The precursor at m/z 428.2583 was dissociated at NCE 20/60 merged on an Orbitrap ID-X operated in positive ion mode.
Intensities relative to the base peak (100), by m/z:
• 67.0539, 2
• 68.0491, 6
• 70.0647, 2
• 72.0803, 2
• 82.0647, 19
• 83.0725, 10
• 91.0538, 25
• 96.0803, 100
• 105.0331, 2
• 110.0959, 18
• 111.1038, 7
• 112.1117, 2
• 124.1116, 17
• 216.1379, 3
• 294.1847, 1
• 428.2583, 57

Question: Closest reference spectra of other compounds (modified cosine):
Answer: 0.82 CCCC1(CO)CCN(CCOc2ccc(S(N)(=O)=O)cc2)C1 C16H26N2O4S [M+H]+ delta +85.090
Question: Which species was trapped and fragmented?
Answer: [M]+
Question: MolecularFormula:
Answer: C29H34NO2+
Question: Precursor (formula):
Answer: C29H34NO2+
Question: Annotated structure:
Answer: OC(c1ccccc1)(c1ccccc1)C12CC[N+](CCOCc3ccccc3)(CC1)CC2
Question: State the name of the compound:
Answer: Umeclidinium
